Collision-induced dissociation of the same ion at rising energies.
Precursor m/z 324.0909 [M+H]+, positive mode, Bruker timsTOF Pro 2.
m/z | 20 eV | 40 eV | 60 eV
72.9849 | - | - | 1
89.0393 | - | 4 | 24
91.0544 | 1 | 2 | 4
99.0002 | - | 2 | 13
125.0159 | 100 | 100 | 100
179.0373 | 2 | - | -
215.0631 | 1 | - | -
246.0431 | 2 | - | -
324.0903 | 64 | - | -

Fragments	125.0159 C7H6Cl+; 89.0393 C7H5+
Formula	C18H14ClN3O
Smiles	c1cccc(Cc2nc(C#N)c(NCc3ccccc3Cl)o2)c1
Name	2-benzyl-5-[(2-chlorobenzyl)amino]-1,3-oxazole-4-carbonitrile
